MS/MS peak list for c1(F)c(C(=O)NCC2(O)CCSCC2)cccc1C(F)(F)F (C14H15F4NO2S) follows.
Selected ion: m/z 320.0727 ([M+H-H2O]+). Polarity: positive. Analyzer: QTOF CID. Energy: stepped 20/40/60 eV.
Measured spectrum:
intense (> 30 %): m/z 79.054; 113.042; 163.017; 191.012; 320.073
moderate (5–30 %): m/z 77.039; 85.011; 115.038
faint (≤ 5 %): m/z 143.012; 208.038; 220.039; 286.085
CCS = 166.2
